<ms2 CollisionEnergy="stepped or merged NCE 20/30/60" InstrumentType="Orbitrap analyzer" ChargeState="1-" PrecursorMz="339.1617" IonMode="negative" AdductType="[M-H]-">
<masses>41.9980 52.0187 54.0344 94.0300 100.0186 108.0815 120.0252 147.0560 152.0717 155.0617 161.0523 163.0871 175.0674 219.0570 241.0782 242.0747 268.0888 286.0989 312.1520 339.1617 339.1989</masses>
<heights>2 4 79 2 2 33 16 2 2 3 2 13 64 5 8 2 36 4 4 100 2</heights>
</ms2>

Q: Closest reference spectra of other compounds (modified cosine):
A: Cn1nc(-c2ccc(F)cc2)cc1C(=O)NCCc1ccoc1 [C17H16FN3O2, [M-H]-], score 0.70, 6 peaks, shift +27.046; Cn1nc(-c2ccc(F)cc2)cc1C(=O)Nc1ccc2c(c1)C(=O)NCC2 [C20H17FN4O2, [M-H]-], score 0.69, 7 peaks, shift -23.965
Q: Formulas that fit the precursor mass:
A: C22H20N4 (+0.5 ppm), C12H18F2N10 (+1.7 ppm), C19H21FN4O (-2.8 ppm); 24 CHNOPSFCl formulas within 5 ppm
Q: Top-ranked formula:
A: C19H21FN4O
Q: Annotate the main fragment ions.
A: 268.0888 C15H11FN3O-; 175.0674 C10H8FN2-; 163.0871 C9H11N2O-; 108.0815 C7H10N-; 54.0344 C3H4N-
Q: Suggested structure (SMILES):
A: Cn1nc(-c2ccc(F)cc2)cc1C(=O)NCC#CCN1CCCC1
